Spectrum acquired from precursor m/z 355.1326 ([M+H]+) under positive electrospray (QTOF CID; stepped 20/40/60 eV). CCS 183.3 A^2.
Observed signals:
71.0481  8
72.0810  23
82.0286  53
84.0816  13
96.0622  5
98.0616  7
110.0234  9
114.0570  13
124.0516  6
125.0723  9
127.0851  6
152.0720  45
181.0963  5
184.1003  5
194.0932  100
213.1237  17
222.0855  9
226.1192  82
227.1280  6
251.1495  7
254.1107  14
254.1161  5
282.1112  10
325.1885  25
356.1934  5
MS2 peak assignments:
282.1112 C14H20NO3S+; 124.0516 C7H8O2+; 110.0234 C5H4NO2+; 84.0816 C5H10N+; 82.0286 C4H4NO+; 72.0810 C4H10N+; 71.0481 C4H7O+
The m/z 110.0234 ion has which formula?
C5H4NO2+
Loss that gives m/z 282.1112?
C2H3NO2
Neutral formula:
C16H22N2O5S
From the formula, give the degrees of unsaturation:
7
Resolved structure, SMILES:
CCC1(C(=O)O)CCCN1S(=O)(=O)c1ccc(C)c(NC(C)=O)c1
